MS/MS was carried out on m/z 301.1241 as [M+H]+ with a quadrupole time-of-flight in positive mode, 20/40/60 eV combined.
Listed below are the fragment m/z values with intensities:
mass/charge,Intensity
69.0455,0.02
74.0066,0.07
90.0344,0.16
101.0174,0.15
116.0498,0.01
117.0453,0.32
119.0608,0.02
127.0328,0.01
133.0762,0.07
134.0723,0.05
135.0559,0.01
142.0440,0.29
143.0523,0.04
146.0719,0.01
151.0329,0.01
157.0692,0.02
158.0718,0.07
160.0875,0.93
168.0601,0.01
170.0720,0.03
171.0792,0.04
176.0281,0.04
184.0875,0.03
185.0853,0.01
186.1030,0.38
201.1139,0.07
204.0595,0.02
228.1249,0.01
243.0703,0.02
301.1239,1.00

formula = C14H16N6S
smiles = Cc1cc(C#N)cc(N2CCN(c3nc(C)ns3)CC2)n1
